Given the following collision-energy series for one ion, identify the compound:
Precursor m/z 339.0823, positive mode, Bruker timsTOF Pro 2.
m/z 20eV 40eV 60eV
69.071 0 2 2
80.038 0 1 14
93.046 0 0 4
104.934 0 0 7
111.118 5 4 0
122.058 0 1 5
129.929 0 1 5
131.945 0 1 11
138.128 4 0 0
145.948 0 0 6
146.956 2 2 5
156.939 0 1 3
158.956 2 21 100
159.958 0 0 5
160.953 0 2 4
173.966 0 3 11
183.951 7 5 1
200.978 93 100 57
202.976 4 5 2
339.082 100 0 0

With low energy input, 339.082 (C14H20BrN4O+) is the prominent product ion; with high energy input, 158.956 (C4H4BrN2+) is.
- How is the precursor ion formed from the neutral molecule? [M+H]+
- Note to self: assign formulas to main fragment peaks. 200.978 C5H6BrN4+; 158.956 C4H4BrN2+; 80.038 C4H4N2+
- What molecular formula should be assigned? C14H19BrN4O
- Structural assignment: CC1CC(C)CC(c2nc(Cn3cc(Br)cn3)no2)C1
- Compound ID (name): 3-[(4-bromo-1H-pyrazol-1-yl)methyl]-5-(3,5-dimethylcyclohexyl)-1,2,4-oxadiazole
